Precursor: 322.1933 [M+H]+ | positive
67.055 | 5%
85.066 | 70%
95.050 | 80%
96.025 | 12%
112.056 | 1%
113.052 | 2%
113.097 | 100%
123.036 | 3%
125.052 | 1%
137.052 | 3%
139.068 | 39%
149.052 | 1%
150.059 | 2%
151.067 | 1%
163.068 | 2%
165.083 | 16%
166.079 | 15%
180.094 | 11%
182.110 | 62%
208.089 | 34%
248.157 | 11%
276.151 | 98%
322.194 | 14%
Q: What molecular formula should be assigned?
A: C17H24FN3O2
Q: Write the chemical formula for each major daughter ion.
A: 276.151 C15H19FN3O+, 113.097 C7H13O+, 85.066 C5H9O+
Q: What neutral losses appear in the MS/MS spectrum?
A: C2H6O (ethanol) to 276.151
Q: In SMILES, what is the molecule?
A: CCOC1(C(=O)N2CCN(c3cccc(F)n3)CC2)CCCC1
Q: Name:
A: 1-(1-ethoxycyclopentanecarbonyl)-4-(6-fluoropyridin-2-yl)piperazine
Q: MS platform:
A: Bruker timsTOF Pro 2
Q: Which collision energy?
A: stepped 20/40/60 eV
Q: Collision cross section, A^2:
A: 175.6
